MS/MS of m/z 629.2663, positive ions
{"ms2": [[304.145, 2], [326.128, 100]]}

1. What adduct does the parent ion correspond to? [2M+Na]+
2. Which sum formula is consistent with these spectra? C16H18FN3O2
3. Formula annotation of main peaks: 326.128 C16H18FN3NaO2+
4. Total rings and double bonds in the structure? 9
5. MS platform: Bruker timsTOF Pro 2
6. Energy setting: 20/40/60 eV combined
7. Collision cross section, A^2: 247.8
